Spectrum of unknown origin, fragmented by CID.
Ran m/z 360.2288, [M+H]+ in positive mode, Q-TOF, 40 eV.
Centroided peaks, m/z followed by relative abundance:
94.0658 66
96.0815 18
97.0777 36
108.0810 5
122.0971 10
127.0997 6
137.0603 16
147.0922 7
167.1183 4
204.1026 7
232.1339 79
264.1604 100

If [M+H]+ is correct, the neutral compound is 360.2288 - 1.0073 = 359.2215 Da.
Within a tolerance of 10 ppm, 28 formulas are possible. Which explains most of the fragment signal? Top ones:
C13H29N9OS -0.2 ppm, 90%
C20H29N3O3 +1.8 ppm, 90%
C15H30ClN7O +4.1 ppm, 88%
C14H30N7O2P +4.6 ppm, 66%
C13H26FN9O2 +6.1 ppm, 60%
Equal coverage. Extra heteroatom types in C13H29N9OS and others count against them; C20H29N3O3 stands (+1.8 ppm, RDBE 8).
Explaining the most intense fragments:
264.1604 C15H22NO3+, loss of C5H8N2
232.1339 C14H18NO2+, loss of C6H12N2O
97.0777 C5H9N2+, loss of C15H21NO3
96.0815 C6H10N+, loss of C14H20N2O3
94.0658 C6H8N+, loss of C14H22N2O3
Structural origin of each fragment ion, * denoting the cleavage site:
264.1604 *C1CC(OC)CN1CCOc1ccccc1OCC
232.1339 *C1CC(*)N(CCOc2ccccc2OCC)C1
97.0777 *c1nc(C)c(C)[nH]1
Record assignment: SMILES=CCOc1ccccc1OCCN1CC(OC)CC1c1nc(C)c(C)[nH]1; formula=C20H29N3O3
